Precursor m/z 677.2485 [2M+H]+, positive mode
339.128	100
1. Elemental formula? C18H18N4OS
2. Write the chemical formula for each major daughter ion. 339.128 C18H19N4OS+
3. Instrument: Bruker timsTOF Pro 2
4. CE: 40 eV
5. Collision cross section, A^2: 251.2
